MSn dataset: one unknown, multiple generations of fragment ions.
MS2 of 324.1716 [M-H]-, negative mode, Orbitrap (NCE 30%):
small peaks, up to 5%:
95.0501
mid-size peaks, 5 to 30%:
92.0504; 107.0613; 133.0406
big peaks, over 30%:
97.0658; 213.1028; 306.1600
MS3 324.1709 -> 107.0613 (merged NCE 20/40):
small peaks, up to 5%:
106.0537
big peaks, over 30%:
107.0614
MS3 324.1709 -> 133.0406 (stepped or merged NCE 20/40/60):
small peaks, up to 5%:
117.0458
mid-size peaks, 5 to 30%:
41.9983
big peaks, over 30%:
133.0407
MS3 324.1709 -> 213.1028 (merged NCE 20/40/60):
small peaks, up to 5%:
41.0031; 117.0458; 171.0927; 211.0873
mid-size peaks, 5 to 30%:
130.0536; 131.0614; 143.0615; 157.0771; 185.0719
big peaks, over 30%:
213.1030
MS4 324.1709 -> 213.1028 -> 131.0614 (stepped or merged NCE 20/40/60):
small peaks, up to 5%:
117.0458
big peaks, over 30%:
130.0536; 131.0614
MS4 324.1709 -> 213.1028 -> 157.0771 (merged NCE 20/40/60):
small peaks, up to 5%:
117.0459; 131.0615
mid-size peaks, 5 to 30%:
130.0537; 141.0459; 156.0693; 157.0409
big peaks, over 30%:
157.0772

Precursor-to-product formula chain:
C19H22N3O2- -(C13H15NO2)-> C6H7N2-
C19H22N3O2- -(C12H17NO)-> C7H5N2O-
C19H22N3O2- -(C6H9NO)-> C13H13N2O- -(C5H6O)-> C8H7N2-
C19H22N3O2- -(C6H9NO)-> C13H13N2O- -(C3H4O)-> C10H9N2-
Based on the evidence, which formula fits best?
C19H23N3O2
Compound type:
Anilides
Identify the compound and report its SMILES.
C(CCCC(=O)Nc1ccccc1)CC(=O)Nc1ccccc1N
